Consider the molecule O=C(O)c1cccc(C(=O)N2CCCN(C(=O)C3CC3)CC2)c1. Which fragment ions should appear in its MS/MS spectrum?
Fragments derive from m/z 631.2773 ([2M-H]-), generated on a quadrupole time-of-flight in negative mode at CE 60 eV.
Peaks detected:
strong (>30%): 315.1352 [C17H19N2O4-] 271.1447 [C16H19N2O2-] 203.1195 [C12H15N2O-] 110.0611 [C6H8NO-]
medium (5-30%): 253.1344 [C16H17N2O-] 245.1293 [C14H17N2O2-] 174.0931 [C11H12NO-] 146.0613 [C9H8NO-] 120.0461 [C7H6NO-]
weak (<5%): 160.0785 [C10H10NO-] 145.0669 [C10H9O-] 138.0927 [C8H12NO-] 84.0468 [C4H6NO-] 83.0494 [C5H7O-]
CCS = 250.1
